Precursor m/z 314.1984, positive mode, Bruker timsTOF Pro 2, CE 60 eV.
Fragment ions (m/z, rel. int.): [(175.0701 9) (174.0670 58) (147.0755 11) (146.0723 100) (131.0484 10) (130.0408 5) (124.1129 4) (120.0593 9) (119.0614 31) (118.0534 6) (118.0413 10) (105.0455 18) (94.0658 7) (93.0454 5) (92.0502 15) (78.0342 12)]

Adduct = [M+H]+
Formula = C17H23N5O
Smiles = Cc1nn(C)c2ncc(C(=O)NC3CN(C4CC4)CC3C)cc12
